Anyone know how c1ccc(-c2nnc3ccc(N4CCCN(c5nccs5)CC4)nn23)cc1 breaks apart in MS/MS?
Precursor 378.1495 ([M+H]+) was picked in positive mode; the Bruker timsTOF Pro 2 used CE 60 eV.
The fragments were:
**big peaks, over 30%** 86.006; 111.001; 113.017; 127.033; 139.033; 197.083; 224.093
**mid-size peaks, 5 to 30%** 93.045; 100.022; 104.050; 119.061; 121.076
